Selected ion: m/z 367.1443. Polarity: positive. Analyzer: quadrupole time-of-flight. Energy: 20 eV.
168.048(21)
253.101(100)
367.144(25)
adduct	[M+H]+
candidate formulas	C18H24Cl2N4 (-2.1 ppm), C16H22N4O4S (+2.3 ppm), C12H21F2N6O3P (-2.9 ppm), C9H16F6N8O (+5.2 ppm), C13H24Cl2N6O2 (+8.9 ppm); 93 CHNOPSFCl formulas within 10 ppm
formula	C16H22N4O4S
fragments	253.101 C12H17N2O2S+; 168.048 C8H10NOS+
groups	amide, methoxy, morpholine, thiazole
smiles	COCc1nc(C2COCCN2C(=O)c2csc(C(C)(C)C)n2)no1
